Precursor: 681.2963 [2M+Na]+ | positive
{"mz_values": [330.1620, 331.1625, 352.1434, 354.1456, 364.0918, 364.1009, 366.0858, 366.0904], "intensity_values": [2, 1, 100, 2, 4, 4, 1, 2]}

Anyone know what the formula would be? C18H20FN3O2. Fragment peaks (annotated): 352.1434 C18H20FN3NaO2+. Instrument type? Bruker timsTOF Pro 2. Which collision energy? 20 eV. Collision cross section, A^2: 252.4.
